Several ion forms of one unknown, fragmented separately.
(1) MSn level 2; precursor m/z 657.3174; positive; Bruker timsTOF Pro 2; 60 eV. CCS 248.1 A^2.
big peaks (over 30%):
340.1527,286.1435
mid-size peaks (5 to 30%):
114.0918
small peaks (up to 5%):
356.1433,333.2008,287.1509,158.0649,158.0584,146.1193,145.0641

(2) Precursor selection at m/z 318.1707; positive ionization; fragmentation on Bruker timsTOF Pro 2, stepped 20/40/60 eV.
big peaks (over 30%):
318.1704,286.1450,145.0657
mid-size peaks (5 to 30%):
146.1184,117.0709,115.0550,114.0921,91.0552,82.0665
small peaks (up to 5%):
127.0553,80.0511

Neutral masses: 317.1641 from 657.3174 as [2M+Na]+; 317.1634 from 318.1707 as [M+H]+.
formula	C18H23NO4
fragments	from the [2M+Na]+ precursor, 340.1527 C18H23NNaO4+; 286.1435 C17H20NO3+; 158.0584 C8H9NNaO+; 145.0641 C10H9O+; 114.0918 C6H12NO+
smiles	c1ccc2c(CC(=O)N3CC(OC)CC3COC)c(C)oc2c1
